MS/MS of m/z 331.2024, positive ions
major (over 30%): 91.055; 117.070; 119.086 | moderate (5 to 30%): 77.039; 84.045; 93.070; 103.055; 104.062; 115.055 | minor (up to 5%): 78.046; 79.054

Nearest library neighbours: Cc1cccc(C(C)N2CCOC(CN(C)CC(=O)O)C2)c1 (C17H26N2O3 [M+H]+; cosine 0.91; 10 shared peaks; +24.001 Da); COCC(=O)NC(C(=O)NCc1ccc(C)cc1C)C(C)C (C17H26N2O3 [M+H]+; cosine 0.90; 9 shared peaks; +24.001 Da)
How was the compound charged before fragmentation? [M+H]+
Which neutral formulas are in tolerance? C11H28ClFN6O2 (+1.5 ppm), C19H26N2O3 (+2.4 ppm), C19H29ClF2 (+7.7 ppm); 26 CHNOPSFCl formulas within 10 ppm
What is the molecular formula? C19H26N2O3
What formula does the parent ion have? C19H27N2O3+
Which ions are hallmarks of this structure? 91.055 = benzyl/tropylium, 77.039 = phenyl
Deduced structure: Cc1ccc(CCN(CC2CCCO2)C(=O)C2CCC(=O)N2)cc1
Instrument: Bruker timsTOF Pro 2
Energy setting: 60 eV
CCS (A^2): 179.0
